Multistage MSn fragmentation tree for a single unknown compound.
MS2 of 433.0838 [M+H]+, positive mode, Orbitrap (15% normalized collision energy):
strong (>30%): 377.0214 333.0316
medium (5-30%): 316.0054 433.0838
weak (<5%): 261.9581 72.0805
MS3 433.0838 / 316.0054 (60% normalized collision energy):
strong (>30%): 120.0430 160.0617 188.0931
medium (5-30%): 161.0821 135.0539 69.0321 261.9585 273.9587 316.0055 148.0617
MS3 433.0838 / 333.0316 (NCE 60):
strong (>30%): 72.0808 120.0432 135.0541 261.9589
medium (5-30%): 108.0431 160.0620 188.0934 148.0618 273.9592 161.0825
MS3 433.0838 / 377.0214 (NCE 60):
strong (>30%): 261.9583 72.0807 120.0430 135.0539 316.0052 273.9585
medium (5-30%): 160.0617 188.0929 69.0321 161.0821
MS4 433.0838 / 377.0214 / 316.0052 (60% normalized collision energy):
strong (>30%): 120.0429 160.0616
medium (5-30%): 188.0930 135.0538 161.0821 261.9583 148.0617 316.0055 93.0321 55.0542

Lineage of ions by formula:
C14H22IN6O2+, minus C5H11NO2 gives C9H11IN5+
C14H22IN6O2+, minus C5H8O2 gives C9H14IN6+
C14H22IN6O2+, minus C4H8 gives C10H14IN6O2+, minus CH3NO2 gives C9H11IN5+
Formula	C14H21IN6O2
Smiles	c1(N)ncnc2c1c(I)nn2CCCCNC(=O)OC(C)(C)C
